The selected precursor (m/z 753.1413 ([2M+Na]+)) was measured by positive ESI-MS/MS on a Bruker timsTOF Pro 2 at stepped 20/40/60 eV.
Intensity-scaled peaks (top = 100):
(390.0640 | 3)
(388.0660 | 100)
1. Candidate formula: C17H19NO4S2
2. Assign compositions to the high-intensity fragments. 388.0660 C17H19NNaO4S2+
